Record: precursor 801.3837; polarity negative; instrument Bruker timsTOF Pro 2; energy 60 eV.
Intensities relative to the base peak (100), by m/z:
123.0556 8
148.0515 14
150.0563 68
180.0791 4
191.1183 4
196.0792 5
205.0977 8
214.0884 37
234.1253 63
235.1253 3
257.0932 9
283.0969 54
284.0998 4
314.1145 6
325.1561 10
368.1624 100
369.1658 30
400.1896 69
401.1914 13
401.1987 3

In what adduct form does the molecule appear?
[2M-H]-
Neutral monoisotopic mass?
401.1951
What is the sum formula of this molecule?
C21H27N3O5
Assign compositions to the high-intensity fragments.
400.1896 C21H26N3O5-; 368.1624 C20H22N3O4-; 234.1253 C12H16N3O2-; 214.0884 C13H12NO2-; 150.0563 C8H8NO2-
What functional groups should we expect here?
amide, phenol, methoxy, benzene ring, piperidine
In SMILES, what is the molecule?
C1CC(OC)(c2nc(C3CCOCC3)no2)CCN1C(=O)c1cc(C)ccc1O
Name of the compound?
2-{4-methoxy-4-[3-(oxan-4-yl)-1,2,4-oxadiazol-5-yl]piperidine-1-carbonyl}-4-methylphenol
